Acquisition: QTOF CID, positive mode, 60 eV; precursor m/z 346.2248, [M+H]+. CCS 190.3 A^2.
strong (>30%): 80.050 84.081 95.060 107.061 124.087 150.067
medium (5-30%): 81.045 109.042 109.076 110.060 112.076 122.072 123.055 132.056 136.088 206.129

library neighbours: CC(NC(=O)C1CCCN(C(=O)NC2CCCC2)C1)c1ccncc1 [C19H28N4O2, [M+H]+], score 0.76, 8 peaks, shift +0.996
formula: C18H27N5O2
groups: amide, urea, piperidine, pyrazole
smiles: O=C(NC1CCCC1)N1CCCC(C(=O)N2CCc3[nH]ncc3C2)C1
